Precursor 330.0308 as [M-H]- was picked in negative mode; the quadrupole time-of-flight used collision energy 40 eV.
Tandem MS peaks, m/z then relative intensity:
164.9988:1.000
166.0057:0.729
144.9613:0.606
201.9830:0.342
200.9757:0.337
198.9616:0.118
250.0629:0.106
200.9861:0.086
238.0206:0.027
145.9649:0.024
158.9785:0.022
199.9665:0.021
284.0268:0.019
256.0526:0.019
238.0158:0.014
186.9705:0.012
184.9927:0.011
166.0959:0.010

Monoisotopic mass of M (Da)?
331.0378
What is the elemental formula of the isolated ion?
C14H14Cl2NO4-
Label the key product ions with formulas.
201.9830 C8H6Cl2NO-, 198.9616 C8H3Cl2NO-, 166.0057 C8H5ClNO-, 164.9988 C8H4ClNO-, 144.9613 C6H3Cl2-
Deduce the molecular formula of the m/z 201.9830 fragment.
C8H6Cl2NO-
What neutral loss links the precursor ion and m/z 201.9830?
C6H8O3
Identify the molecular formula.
C14H15Cl2NO4
Equivalents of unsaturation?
7
Identify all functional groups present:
carboxylic acid, amide, benzene ring, aryl chloride
Proposed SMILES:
O=C(O)CN(C(=O)c1ccc(Cl)c(Cl)c1)C1CCOCC1
